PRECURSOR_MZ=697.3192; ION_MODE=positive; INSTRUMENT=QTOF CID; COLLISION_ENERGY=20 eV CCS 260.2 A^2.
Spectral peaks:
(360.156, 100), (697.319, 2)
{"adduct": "[2M+Na]+", "formula": "C17H19N7O", "rdbe": "12"}
